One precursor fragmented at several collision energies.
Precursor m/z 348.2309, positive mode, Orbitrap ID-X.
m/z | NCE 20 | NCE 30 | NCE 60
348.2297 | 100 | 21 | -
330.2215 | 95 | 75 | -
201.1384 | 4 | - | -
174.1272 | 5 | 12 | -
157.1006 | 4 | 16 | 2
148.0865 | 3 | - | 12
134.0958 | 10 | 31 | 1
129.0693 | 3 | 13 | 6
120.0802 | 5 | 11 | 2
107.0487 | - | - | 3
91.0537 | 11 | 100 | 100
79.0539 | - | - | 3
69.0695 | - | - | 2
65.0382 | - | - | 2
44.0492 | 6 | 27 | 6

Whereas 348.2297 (C24H30NO+) is the most intense fragment under gentle conditions, 91.0537 (C7H7+) prevails under harsh ones.
adduct: [M+H]+
fragments: 330.2215 C24H28N+; 174.1272 C12H16N+; 157.1006 C12H13+; 134.0958 C9H12N+; 129.0693 C10H9+; 120.0802 C8H10N+; 91.0537 C7H7+; 44.0492 C2H6N+
formula: C24H29NO
smiles: c1cccc(C(O)(CC#CCN(C)Cc2ccccc2)C2CCCC2)c1
